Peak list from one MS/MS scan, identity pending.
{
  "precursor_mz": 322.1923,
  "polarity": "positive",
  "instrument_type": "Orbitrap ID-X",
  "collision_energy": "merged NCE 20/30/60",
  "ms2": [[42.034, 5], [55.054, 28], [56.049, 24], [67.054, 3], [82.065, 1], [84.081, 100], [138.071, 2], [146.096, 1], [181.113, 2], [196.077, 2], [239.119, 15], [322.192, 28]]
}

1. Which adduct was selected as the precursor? [M+H]+
2. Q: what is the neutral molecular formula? C17H24FN3O2
3. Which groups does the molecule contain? amide; secondary amine; aniline nitrogen; benzene ring; piperidine; piperazine; aryl fluoride
4. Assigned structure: C1(OCC(=O)N2CCN(c3ccc(F)cc3)CC2)CCNCC1
